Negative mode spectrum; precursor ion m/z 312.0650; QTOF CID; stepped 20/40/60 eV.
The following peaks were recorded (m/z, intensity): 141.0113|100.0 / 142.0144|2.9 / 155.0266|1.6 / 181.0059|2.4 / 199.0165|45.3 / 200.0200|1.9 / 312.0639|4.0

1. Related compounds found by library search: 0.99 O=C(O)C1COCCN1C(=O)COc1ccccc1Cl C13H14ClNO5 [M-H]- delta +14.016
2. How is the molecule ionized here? [M-H]-
3. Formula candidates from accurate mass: C14H16ClNO5 (+1.8 ppm), C9H16ClF4NO4 (+6.0 ppm), C12H13ClFN5O2 (-6.1 ppm), C13H17ClN3O2P (-7.7 ppm), C13H13F2N3O2S (+8.4 ppm); 60 CHNOPSFCl formulas within 10 ppm
4. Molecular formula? C14H16ClNO5
5. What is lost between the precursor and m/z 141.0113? C7H9NO4
6. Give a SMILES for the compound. Cc1cc(OCC(=O)N2CCOCC2C(=O)O)ccc1Cl
7. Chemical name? 4-[2-(4-chloro-3-methylphenoxy)acetyl]morpholine-3-carboxylic acid
